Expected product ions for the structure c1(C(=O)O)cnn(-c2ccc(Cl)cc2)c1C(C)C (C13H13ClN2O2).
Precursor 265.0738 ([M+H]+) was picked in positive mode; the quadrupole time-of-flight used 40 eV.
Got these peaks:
peaks = [
    (205.0171,100,"C10H6ClN2O+"),
    (179.0375,86,"C9H8ClN2+"),
    (178.0059,31),
    (152.0267,35),
    (144.0692,26),
    (138.0109,66),
    (125.0157,64,"C7H6Cl+"),
    (117.0580,78),
    (110.9998,36,"C6H4Cl+")
]
